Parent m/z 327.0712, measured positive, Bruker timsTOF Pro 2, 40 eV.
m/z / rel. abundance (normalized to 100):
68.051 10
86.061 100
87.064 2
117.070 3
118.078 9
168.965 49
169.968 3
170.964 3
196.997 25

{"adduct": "[M+H]+", "formula": "C14H19BrN2O2", "precursor_ion": "C14H20BrN2O2+", "fragments": "196.997 C9H10Br+, 168.965 C7H6Br+, 118.078 C9H10+, 86.061 C4H8NO+, 68.051 C4H6N+", "groups": "amide, alcohol, secondary amine, benzene ring, pyrrolidine, aryl bromide", "smiles": "CC(Cc1ccc(Br)cc1)NC(=O)C1CC(O)CN1"}
